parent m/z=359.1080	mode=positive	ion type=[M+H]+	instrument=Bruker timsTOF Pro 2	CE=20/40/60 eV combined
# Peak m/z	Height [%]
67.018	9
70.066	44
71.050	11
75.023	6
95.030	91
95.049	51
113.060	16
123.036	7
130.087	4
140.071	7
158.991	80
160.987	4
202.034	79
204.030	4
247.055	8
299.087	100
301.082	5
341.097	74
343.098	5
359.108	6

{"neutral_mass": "358.0999", "precursor_ion": "C15H20FN2O5S+", "fragments": "341.097 C15H18FN2O4S+; 299.087 C13H16FN2O3S+; 202.034 C8H9FNO2S+; 158.991 C6H4FO2S+; 113.060 C6H9O2+; 95.049 C6H7O+; 95.030 C6H4F+; 70.066 C4H8N+", "formula": "C15H19FN2O5S", "smiles": "CC(NS(=O)(=O)c1ccc(F)cc1)C(=O)NC1(CC(=O)O)CCC1"}
